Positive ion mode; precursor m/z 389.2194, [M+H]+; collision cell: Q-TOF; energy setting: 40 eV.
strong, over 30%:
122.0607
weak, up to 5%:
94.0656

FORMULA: C20H28N4O4
SMILES: COC1(c2nc(C3CCOCC3)no2)CCN(C(=O)c2ccc(C)n2C)CC1
